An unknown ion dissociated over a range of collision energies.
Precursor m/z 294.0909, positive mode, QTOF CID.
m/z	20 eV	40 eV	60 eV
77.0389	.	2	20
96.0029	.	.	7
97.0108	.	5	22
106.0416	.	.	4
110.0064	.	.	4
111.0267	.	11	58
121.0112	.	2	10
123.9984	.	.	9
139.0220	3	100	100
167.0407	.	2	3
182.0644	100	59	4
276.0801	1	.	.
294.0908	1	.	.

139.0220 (C7H7OS+) becomes the base peak at high energy, while 182.0644 (C9H12NOS+) holds that role at low energy.
Q: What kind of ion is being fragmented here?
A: [M+H]+
Q: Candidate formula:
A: C13H15N3O3S
Q: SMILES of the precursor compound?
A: CCc1ccsc1C(=O)NCCn1cnc(C(=O)O)c1
